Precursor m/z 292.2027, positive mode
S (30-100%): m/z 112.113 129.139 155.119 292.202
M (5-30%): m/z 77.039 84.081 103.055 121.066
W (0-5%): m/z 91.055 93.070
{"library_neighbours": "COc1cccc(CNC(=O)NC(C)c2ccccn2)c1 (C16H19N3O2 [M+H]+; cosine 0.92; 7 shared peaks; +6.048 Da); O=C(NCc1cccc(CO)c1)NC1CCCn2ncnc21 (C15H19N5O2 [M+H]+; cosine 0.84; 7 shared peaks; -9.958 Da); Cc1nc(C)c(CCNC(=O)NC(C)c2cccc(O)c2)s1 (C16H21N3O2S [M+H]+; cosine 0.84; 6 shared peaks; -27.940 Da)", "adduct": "[M+H]+", "candidate_formulas": "C9H25N9S (+0.2 ppm), C13H26FN3O3 (-1.4 ppm), C16H25N3O2 (+2.6 ppm), C11H23F2N7 (-9.9 ppm); 9 CHNOPSFCl formulas within 10 ppm", "formula": "C16H25N3O2", "fragments": "155.119 C8H15N2O+, 129.139 C7H17N2+, 121.066 C8H9O+, 112.113 C7H14N+, 103.055 C8H7+, 91.055 C7H7+, 84.081 C5H10N+, 77.039 C6H5+", "smiles": "CCN1CCCC(NC(=O)NC(C)c2cccc(O)c2)C1", "instrument": "Bruker timsTOF Pro 2", "collision_energy": "20/40/60 eV combined", "ccs": "175.9"}
